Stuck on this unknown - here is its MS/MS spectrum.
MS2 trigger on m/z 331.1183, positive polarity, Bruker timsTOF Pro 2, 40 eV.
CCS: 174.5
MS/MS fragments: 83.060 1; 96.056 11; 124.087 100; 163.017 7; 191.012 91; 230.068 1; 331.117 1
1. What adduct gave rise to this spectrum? [M+H]+
2. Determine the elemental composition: C14H14F4N4O
3. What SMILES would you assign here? Cc1nc(CCCNC(=O)c2cccc(C(F)(F)F)c2F)n[nH]1
